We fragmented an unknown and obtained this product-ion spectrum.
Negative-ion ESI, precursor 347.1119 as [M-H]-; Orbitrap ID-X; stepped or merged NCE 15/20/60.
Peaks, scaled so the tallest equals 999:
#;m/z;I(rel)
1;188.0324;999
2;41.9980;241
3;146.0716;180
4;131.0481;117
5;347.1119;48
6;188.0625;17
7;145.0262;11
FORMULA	C17H15F3N4O
SMILES	Cn1c(CCNC(=O)c2ccc(C(F)(F)F)cc2)nc2cccnc21
NAME	N-(2-{3-METHYL-3H-IMIDAZO[4,5-B]PYRIDIN-2-YL}ETHYL)-4-(TRIFLUOROMETHYL)BENZAMIDE
